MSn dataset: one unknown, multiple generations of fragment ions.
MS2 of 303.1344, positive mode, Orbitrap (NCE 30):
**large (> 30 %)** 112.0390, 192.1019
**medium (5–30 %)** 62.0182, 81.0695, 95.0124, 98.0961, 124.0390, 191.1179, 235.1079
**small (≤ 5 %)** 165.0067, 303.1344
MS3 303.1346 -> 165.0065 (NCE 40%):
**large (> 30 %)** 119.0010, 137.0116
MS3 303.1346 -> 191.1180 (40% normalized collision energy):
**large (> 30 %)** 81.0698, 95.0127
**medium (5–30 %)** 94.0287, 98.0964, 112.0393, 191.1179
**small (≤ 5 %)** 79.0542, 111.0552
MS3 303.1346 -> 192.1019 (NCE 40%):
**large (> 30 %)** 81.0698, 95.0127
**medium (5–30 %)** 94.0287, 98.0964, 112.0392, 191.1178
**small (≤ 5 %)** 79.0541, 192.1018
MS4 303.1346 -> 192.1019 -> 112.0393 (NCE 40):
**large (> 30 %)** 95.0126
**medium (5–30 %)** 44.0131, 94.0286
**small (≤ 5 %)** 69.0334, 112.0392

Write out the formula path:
C16H19N2O4+ -(C5H4O3)-> C11H15N2O+
C16H19N2O4+ -(C5H5NO2)-> C11H14NO2+ -(C6H8)-> C5H6NO2+
{"adduct": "[M+H]+", "formula": "C16H18N2O4", "smiles": "O=C(NC1CCCCC1NC(=O)c1ccco1)c1ccco1", "name": "N-[2-(2-furoylamino)cyclohexyl]-2-furamide"}
